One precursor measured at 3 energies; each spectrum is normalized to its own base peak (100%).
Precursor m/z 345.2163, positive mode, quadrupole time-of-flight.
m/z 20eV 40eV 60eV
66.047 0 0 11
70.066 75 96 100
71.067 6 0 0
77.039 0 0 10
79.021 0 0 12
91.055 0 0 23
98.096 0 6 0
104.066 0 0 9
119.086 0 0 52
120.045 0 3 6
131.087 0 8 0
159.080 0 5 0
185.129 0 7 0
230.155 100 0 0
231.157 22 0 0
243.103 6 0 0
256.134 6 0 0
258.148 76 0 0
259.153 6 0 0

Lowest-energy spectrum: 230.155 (C15H20NO+) on top. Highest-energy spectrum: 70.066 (C4H8N+) on top.
Adduct	[M+H]+
Fragments	258.148 C16H20NO2+; 230.155 C15H20NO+; 119.086 C9H11+; 91.055 C7H7+; 70.066 C4H8N+; 66.047 C5H6+
Formula	C20H28N2O3
Smiles	Cc1ccccc1C(C)CC(=O)N1CCCC1C(=O)N1CCOCC1
